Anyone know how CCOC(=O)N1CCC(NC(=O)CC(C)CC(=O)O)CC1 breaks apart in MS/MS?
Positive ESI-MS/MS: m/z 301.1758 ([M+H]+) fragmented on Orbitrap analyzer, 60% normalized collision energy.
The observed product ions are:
[55.0539   18 "C4H7+"; 56.0492   26 "C3H6N+"; 59.0488   8 "C3H7O+"; 67.0538   5 "C5H7+"; 84.0803   100 "C5H10N+"; 101.0593   7 "C5H9O2+"; 112.1116   7 "C7H14N+"; 128.0701   24 "C6H10NO2+"]
